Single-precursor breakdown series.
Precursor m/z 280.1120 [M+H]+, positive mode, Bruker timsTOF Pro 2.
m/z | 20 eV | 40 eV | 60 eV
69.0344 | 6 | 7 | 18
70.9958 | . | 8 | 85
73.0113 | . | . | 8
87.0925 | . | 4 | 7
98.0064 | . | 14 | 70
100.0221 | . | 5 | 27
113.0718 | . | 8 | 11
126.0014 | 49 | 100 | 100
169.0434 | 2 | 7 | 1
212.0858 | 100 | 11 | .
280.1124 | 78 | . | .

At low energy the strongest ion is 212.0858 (C9H14N3OS+), but at high energy 126.0014 (C5H4NOS+) outgrows it.
- Fragmentation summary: 212.0858 C9H14N3OS+; 126.0014 C5H4NOS+; 113.0718 C5H9N2O+; 100.0221 C4H6NS+; 98.0064 C4H4NS+; 69.0344 C4H5O+
- Best-fit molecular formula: C13H17N3O2S
- Structure, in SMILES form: Cc1ncsc1C(=O)N1CCN(C(=O)C2CC2)CC1
